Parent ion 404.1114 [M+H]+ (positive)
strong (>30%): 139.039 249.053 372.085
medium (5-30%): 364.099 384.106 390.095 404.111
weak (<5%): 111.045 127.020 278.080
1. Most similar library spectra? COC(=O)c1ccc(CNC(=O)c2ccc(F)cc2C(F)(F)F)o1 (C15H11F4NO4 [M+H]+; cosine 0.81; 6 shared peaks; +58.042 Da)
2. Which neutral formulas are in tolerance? C21H16F3NO4 (+2.4 ppm), C18H21Cl2F2N3O (+2.9 ppm), C18H20F3NO4S (-5.9 ppm), C19H24ClF2NS2 (+8.6 ppm); 170 CHNOPSFCl formulas within 10 ppm
3. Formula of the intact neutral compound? C21H16F3NO4
4. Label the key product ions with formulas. 390.095 C20H15F3NO4+, 384.106 C21H16F2NO4+, 372.085 C20H13F3NO3+, 364.099 C21H15FNO4+, 249.053 C14H8F3O+, 139.039 C7H7O3+
5. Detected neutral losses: FH (hydrogen fluoride) to 384.106; CH4O (methanol) to 372.085
6. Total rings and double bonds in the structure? 13
7. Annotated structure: COC(=O)c1ccc(CNC(=O)c2ccccc2-c2ccc(C(F)(F)F)cc2)o1
8. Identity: methyl 5-({[4'-(trifluoromethyl)-[1,1'-biphenyl]-2-yl]formamido}methyl)furan-2-carboxylate
9. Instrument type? Bruker timsTOF Pro 2
10. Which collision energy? 20 eV
11. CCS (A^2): 186.5
